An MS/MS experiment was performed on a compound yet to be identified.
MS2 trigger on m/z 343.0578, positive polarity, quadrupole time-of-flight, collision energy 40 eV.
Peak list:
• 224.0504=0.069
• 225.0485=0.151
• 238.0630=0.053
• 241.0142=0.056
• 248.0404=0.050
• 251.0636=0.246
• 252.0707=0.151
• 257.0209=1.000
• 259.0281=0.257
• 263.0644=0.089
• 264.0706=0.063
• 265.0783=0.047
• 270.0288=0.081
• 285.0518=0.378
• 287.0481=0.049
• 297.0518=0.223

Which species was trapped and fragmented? [M+H]+
Parent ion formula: C17H15N2O2S2+
How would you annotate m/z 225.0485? C13H9N2S+
Neutral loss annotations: CH2O2 (formic acid (or H2O + CO)) to 297.0518
What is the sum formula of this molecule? C17H14N2O2S2
What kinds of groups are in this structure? lactone, thioether, benzene ring, thiophene, pyrimidine
Proposed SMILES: Cc1ccc(-c2csc3ncnc(SC4CCOC4=O)c23)cc1
